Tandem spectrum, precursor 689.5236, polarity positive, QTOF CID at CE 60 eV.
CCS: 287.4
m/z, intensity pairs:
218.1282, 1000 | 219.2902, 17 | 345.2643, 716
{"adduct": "[2M+H]+", "formula": "C20H32N4O", "fragments": "345.2643 C20H33N4O+; 218.1282 C12H16N3O+", "smiles": "CC(C)N(CC1CCC1)C(=O)NCC1CCN(c2ccncc2)CC1", "name": "3-(cyclobutylmethyl)-3-(propan-2-yl)-1-{[1-(pyridin-4-yl)piperidin-4-yl]methyl}urea"}
